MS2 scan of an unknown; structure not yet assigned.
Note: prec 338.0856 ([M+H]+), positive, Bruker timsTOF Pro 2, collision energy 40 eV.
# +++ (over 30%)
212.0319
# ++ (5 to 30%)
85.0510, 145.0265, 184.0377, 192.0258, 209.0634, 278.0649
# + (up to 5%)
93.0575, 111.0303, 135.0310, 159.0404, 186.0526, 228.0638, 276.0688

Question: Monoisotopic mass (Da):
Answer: 337.0787
Question: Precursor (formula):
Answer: C14H11F3N5O2+
Question: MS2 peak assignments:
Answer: 278.0649 C12H7F3N5+, 212.0319 C10H5F3NO+, 192.0258 C10H4F2NO+, 184.0377 C9H5F3N+, 145.0265 C7H4F3+, 111.0303 C3H3N4O+, 85.0510 C2H5N4+
Question: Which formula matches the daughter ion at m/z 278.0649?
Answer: C12H7F3N5+
Question: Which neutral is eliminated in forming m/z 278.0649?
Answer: C2H4O2
Question: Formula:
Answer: C14H10F3N5O2
Question: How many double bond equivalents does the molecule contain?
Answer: 11
Question: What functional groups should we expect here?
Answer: amide, benzene ring, trifluoromethyl
Question: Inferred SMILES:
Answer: FC(F)(F)c1ccc(-c2noc(C)c2C(=O)Nc2nnc[nH]2)cc1
